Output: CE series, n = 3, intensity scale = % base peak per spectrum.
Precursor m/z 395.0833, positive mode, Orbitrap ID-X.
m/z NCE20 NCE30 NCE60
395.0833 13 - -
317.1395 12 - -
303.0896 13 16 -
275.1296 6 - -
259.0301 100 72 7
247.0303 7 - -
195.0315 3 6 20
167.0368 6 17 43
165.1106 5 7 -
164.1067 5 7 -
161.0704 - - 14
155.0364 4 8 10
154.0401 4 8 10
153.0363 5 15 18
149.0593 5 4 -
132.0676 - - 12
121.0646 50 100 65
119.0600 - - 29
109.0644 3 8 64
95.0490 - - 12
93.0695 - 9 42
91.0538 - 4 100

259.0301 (C10H12ClN2O2S+) dominates at low energy and 91.0538 (C7H7+) at high energy.
1. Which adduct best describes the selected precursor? [M+H]+
2. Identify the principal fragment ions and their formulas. 303.0896 C16H16ClN2O2+; 259.0301 C10H12ClN2O2S+; 195.0315 C9H8ClN2O+; 167.0368 C8H8ClN2+; 161.0704 C9H9N2O+; 132.0676 C8H8N2+; 121.0646 C8H9O+; 119.0600 C7H7N2+
3. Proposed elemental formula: C18H19ClN2O4S
4. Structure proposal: c1(C)cccc(OCC(=O)Nc2ccc(Cl)c(N3CCCS3(=O)=O)c2)c1
